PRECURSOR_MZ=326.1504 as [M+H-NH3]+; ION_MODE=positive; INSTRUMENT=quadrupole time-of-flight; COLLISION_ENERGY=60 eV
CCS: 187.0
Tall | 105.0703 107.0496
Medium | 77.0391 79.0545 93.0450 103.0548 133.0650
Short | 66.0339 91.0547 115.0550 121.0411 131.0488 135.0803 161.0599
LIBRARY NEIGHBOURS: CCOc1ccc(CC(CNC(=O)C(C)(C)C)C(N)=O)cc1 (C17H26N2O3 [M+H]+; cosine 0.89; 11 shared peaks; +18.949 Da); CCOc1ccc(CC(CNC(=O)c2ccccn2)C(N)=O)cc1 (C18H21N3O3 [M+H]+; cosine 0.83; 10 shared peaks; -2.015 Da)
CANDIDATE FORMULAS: C9H24FN8O3P (+1.1 ppm), C18H22N4O3 (+1.4 ppm), C18H25ClF2N2 (+6.5 ppm), C11H27FN6OS2 (+7.3 ppm), C13H28F2N4S2 (-7.8 ppm); 50 CHNOPSFCl formulas within 10 ppm
FORMULA: C18H22N4O3
FRAGMENTS: 107.0496 C7H7O+; 105.0703 C8H9+; 77.0391 C6H5+
GROUPS: amide; benzene ring
SMILES: CCOc1ccc(CC(CNC(=O)c2cnc(C)cn2)C(N)=O)cc1
